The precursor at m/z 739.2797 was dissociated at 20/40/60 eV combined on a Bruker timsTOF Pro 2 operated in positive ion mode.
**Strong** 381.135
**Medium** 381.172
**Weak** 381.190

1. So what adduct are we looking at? [2M+Na]+
2. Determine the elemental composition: C18H22N4O2S
